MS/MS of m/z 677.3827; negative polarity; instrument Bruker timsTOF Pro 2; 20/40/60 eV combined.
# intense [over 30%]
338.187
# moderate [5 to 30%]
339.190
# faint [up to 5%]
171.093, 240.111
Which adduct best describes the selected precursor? [2M-H]-
Determine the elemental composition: C20H25N3O2
Fragment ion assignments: 338.187 C20H24N3O2-
Structure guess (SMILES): Cc1cccc(-c2nc(C(=O)N3CCOCC3CC3CC3)c(C)[nH]2)c1
